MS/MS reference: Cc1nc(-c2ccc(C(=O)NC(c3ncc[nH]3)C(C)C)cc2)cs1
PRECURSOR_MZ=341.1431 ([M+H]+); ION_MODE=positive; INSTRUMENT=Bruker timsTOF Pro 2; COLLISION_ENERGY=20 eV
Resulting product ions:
strong (>30%): 123.0921 202.0325 219.0592 341.1439
CCS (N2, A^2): 191.2
